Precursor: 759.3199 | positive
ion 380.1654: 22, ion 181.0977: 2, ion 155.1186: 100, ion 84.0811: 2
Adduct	[2M+H]+
Formula	C18H25N3O4S
Fragments	155.1186 C8H15N2O+
Smiles	CCS(=O)(=O)c1cccc(CNC(=O)NC2CCN(C3CCC3)C2=O)c1
Instrument	Bruker timsTOF Pro 2
Collision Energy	40 eV
Ccs	264.4
